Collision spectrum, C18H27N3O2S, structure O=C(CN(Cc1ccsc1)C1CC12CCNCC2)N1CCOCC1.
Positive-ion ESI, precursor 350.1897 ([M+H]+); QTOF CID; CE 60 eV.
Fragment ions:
# above 30% of base peak
97.011
# 5-30%
110.097; 99.006; 108.080
# below 5%
94.066; 82.065; 80.049; 81.070; 79.054; 109.088
Collision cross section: 180.8
